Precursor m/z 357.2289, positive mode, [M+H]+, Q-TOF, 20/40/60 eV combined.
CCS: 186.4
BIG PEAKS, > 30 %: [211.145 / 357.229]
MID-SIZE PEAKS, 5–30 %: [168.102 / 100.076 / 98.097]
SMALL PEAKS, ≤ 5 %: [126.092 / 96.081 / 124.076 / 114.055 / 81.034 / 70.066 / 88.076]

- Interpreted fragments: 211.145 C11H19N2O2+; 168.102 C9H14NO2+; 126.092 C7H12NO+; 100.076 C5H10NO+; 98.097 C6H12N+; 96.081 C6H10N+
- For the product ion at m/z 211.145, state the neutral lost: C9H10N2
- Formula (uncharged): C20H28N4O2
- What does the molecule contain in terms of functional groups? amide, tertiary amine, benzene ring, piperidine, morpholine, imidazole
- Enter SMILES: Cn1c(CCN2CCCC(C(=O)N3CCOCC3)C2)nc2ccccc21
